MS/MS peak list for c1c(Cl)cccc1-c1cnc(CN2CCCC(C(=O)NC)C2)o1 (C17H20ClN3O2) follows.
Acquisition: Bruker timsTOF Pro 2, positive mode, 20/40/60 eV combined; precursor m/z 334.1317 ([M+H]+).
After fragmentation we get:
{"peaks": {"84.082": 0.06, "96.082": 0.03, "102.047": 0.03, "112.077": 0.27, "137.016": 0.19, "155.119": 1.00, "192.022": 0.14, "334.132": 0.71}}
